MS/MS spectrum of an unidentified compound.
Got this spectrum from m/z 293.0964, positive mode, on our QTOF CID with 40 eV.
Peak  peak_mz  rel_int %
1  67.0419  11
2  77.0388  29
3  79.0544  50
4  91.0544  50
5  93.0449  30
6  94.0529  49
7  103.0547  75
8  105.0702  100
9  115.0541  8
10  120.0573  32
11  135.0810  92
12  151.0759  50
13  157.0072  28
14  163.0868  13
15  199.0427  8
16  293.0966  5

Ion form [M+H]+; neutral M computed as 293.0964 - 1.0073 = 292.0891.
Got 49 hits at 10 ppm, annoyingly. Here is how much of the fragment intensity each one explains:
C11H17FN2O4S -0.6 ppm, 99%
C10H15F2N4O2P -3.2 ppm, 100%
C14H16N2O3S +3.3 ppm, 100%
C8H17N6O2PS +6.8 ppm, 100%
Result: C14H16N2O3S (+3.3 ppm, RDBE 8). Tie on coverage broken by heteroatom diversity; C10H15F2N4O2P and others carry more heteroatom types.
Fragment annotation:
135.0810 C9H11O+, loss of C5H6N2O2S
105.0702 C8H9+, loss of C6H8N2O3S
103.0547 C8H7+, loss of C6H10N2O3S
91.0544 C7H7+, loss of C7H10N2O3S; benzyl/tropylium
79.0544 C6H7+, loss of C8H10N2O3S
Confirmed: S(=O)(=O)(Nc1ccncc1)c1ccc(OC)c(CC)c1 (C14H16N2O3S).
